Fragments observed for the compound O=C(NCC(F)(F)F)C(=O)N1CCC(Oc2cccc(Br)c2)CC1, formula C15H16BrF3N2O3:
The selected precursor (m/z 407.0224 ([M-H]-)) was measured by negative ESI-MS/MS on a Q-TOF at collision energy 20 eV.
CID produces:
170.9452:100[C6H4BrO-] 407.0229:39[C15H15BrF3N2O3-] 235.0703:16[C9H10F3N2O2-] 124.0008:5[C3HF3NO-] 103.9960:3
Ion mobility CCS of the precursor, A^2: 189.6
